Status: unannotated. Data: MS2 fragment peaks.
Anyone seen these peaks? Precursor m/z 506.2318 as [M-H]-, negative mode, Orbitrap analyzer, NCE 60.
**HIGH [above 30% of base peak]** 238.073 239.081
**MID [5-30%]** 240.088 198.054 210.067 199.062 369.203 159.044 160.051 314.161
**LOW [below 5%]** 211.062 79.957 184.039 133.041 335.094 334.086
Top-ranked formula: C26H30FN7O3. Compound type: Diazanaphthalenes / Benzodiazines. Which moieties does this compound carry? amide; alcohol; tertiary amine; aniline nitrogen; benzene ring; pyrazole; pyrimidine. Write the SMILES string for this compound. CCN(CCO)CCCOc1ccc2c(Nc3cc(CC(=O)Nc4cccc(F)c4)[nH]n3)ncnc2c1.
